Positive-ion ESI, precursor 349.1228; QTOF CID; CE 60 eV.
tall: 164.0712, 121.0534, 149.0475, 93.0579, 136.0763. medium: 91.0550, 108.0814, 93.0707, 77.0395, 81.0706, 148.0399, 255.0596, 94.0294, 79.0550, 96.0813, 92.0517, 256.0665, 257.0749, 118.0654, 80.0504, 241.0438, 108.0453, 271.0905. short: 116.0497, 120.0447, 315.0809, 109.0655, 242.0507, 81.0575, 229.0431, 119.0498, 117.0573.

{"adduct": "[M+H]+", "candidate_formulas": "C12H23F2O7P (+1.7 ppm), C17H20N2O4S (+3.3 ppm), C11H20ClF3N4O3 (-6.0 ppm); 93 CHNOPSFCl formulas within 10 ppm", "formula": "C17H20N2O4S", "precursor_ion": "C17H21N2O4S+", "fragments": "164.0712 C9H10NO2+, 149.0475 C8H7NO2+, 121.0534 C7H7NO+", "smiles": "CCc1cc(NC(=O)c2ccc(C(C)C)[nH]c2=O)sc1C(=O)OC"}
